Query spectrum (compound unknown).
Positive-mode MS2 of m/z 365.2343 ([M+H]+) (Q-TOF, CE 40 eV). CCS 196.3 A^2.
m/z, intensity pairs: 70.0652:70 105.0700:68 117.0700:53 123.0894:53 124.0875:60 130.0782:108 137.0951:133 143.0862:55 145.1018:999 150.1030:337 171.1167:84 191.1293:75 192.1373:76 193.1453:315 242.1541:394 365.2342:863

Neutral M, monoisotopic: 364.2263. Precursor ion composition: C22H29N4O+. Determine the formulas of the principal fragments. 242.1541 C16H20NO+, 193.1453 C10H17N4+, 150.1030 C8H12N3+, 145.1018 C11H13+, 130.0782 C10H10+. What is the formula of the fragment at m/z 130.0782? C10H10+. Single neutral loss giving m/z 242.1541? C6H9N3. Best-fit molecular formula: C22H28N4O. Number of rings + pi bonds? 11. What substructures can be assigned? amide, aniline nitrogen, benzene ring, piperazine, pyrimidine. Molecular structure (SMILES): Cc1cc(C)cc(C2(C(=O)N3CCN(c4cc(C)nc(C)n4)CC3)CC2)c1. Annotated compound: 4-{4-[1-(3,5-dimethylphenyl)cyclopropanecarbonyl]piperazin-1-yl}-2,6-dimethylpyrimidine.
